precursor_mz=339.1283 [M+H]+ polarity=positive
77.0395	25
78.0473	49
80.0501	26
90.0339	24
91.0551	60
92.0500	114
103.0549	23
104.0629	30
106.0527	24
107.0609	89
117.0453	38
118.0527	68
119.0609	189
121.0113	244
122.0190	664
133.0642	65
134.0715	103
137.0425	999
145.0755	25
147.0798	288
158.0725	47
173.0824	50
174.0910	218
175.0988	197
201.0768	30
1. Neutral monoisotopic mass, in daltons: 338.1201
2. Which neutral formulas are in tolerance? C13H21F2N2O4P (+1.0 ppm), C18H18N4OS (+2.6 ppm), C14H24Cl2F4 (+5.6 ppm), C13H24FN2O3PS (-5.6 ppm), C15H14N8O2 (-8.7 ppm); 71 CHNOPSFCl formulas within 10 ppm
3. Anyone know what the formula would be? C18H18N4OS
4. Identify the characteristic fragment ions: 91.0551 = benzyl/tropylium; 77.0395 = phenyl
5. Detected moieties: amide, thioether, benzene ring
6. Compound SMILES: c1ccc(NC(=O)Cc2ccc(SC)cc2)cc1-c1n[nH]c(C)n1
7. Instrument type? Bruker timsTOF Pro 2
8. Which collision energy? 60 eV
9. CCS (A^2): 193.3
